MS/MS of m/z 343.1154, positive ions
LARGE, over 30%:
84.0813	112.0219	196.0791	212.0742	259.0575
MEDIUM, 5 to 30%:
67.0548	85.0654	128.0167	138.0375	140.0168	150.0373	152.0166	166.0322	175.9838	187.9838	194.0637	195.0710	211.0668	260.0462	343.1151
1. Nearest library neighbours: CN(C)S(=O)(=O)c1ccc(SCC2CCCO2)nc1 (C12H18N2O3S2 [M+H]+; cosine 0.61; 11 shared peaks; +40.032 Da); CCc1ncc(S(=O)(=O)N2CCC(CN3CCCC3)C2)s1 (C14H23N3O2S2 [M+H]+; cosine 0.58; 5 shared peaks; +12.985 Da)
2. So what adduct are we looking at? [M+H]+
3. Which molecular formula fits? C15H22N2O3S2
4. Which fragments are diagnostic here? 84.0813 = tetrahydropyridinium (piperidine type)
5. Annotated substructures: sulfonamide; thioether; pyridine; piperidine
6. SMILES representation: O=S(=O)(c1ccc(SCC2CCCO2)nc1)N1CCCCC1
7. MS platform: Bruker timsTOF Pro 2
8. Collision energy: 40 eV
9. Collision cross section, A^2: 182.1
